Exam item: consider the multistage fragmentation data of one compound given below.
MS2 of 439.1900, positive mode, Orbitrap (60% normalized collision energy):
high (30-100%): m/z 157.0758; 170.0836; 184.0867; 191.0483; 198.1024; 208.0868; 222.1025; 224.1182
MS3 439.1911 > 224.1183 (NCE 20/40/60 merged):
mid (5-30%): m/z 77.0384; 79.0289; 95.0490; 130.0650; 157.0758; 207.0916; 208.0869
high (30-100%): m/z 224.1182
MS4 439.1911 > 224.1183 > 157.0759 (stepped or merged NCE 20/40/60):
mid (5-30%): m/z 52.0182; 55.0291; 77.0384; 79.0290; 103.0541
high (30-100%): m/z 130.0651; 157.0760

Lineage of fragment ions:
C22H27N6O2S+ -(C8H13N3O2S)-> C14H14N3+ -(C4H5N)-> C10H9N2+
1. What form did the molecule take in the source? [M+H]+
2. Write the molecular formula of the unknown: C22H26N6O2S
3. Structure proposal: C1C2CN(c3ccc(-c4ccccc4)nn3)CC2CN1S(=O)(=O)c1cn(CC)c(C)n1
